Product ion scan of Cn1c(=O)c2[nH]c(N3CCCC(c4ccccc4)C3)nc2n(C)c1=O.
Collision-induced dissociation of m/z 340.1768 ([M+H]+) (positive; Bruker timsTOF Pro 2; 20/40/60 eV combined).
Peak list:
BEGIN PEAKS
{91.0548, 140}
{117.0704, 49}
{122.0354, 23}
{145.1016, 26}
{151.0619, 56}
{160.1124, 22}
{187.1233, 130}
{208.0834, 105}
{255.1608, 93}
{268.1324, 27}
{283.1560, 118}
{340.1784, 1000}
END PEAKS
